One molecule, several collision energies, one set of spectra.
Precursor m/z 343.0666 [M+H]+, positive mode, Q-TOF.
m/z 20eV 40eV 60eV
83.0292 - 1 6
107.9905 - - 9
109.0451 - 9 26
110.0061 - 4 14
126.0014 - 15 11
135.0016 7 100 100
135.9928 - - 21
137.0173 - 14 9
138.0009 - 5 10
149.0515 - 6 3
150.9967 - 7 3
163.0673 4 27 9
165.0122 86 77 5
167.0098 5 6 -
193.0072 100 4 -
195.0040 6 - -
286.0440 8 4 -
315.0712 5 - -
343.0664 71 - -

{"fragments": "165.0122 C7H5N2OS+; 163.0673 C9H8FN2+; 137.0173 C6H5N2S+; 135.0016 C6H3N2S+; 109.0451 C7H6F+", "formula": "C16H11FN4O2S", "smiles": "Cc1ccc(-c2noc(Cn3cnc4sccc4c3=O)n2)cc1F"}
